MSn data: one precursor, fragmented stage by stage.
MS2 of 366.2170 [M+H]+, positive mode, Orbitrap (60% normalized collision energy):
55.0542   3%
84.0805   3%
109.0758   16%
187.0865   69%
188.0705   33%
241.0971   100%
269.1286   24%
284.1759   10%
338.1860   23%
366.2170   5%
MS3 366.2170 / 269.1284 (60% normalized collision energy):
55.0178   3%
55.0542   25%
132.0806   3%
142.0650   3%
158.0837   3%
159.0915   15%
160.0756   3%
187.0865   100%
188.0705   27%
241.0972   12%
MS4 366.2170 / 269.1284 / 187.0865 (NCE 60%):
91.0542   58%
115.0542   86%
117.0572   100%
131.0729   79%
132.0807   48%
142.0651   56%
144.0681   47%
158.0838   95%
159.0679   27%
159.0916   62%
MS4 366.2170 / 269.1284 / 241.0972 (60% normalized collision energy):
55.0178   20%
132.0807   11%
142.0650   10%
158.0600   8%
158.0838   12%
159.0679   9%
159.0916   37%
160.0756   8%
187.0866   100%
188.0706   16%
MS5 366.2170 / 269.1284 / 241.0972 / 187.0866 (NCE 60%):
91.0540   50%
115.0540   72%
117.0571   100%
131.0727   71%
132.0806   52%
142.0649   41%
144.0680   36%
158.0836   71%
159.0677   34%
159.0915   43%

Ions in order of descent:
C22H28N3O2+, minus C6H11N gives C16H17N2O2+, minus C5H6O gives C11H11N2O+
C22H28N3O2+, minus C6H11N gives C16H17N2O2+, minus C2H4 gives C14H13N2O2+, minus C3H2O gives C11H11N2O+
What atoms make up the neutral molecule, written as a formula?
C22H27N3O2
Write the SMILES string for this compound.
Cc1ccc2c(C(=O)N3CCCCCC3)cc(NC(=O)C3CCC3)cc2n1
Exam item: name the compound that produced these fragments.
N-[5-(AZEPANE-1-CARBONYL)-2-METHYLQUINOLIN-7-YL]CYCLOBUTANECARBOXAMIDE
